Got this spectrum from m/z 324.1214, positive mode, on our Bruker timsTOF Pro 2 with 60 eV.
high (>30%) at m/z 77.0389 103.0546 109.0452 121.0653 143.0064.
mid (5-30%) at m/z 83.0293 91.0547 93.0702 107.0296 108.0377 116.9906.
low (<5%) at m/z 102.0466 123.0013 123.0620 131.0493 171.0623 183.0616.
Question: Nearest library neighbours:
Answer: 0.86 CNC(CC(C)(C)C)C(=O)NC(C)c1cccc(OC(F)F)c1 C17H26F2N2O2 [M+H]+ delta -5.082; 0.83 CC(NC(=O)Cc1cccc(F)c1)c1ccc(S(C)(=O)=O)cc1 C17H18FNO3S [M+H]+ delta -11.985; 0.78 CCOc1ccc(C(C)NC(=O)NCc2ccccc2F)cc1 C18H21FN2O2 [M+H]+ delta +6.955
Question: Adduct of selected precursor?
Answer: [M+H]+
Question: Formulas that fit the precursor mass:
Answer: C13H26NO2PS2 (-0.4 ppm), C12H22NO7P (+2.3 ppm), C17H16F3NO2 (+2.5 ppm), C10H21F3NO5P (+9.8 ppm); 53 CHNOPSFCl formulas within 10 ppm
Question: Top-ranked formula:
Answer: C17H16F3NO2
Question: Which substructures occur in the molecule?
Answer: amide; benzene ring; aryl fluoride
Question: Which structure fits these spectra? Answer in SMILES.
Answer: c1(F)cccc(CC(=O)NC(C)c2cccc(OC(F)F)c2)c1
Question: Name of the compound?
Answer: N-{1-[3-(difluoromethoxy)phenyl]ethyl}-2-(3-fluorophenyl)acetamide
